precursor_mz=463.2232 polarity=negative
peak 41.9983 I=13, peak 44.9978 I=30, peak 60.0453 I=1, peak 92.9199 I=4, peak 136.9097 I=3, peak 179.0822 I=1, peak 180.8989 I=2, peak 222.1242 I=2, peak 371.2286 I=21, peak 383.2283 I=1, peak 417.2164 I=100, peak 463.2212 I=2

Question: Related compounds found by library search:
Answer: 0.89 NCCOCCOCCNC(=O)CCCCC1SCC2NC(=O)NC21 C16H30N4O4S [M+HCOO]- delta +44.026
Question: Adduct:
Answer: [M+HCOO]-
Question: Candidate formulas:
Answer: C18H34N4O5S (0.0 ppm), C24H32F2N2S (-1.0 ppm), C11H31FN10O4S (+3.7 ppm); 44 CHNOPSFCl formulas within 5 ppm
Question: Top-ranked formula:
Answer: C18H34N4O5S
Question: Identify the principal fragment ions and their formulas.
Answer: 417.2164 C18H33N4O5S-; 371.2286 C17H31N4O5-; 41.9983 CNO-
Question: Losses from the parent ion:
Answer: CH2O2 (formic acid from the adduct) to 417.2164
Question: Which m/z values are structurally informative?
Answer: 41.9983 = cyanate
Question: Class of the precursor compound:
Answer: Organoheterocyclic compounds / Biotin and derivatives
Question: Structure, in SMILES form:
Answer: NCCOCCOCCOCCNC(=O)CCCCC1SCC2NC(=O)NC21
Question: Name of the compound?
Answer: Biotin-PEG3-Amine
Question: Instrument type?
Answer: Orbitrap ID-X, MSn scans merged into one pseudo-MS2
Question: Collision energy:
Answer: stepped or merged NCE 15/20/40/60
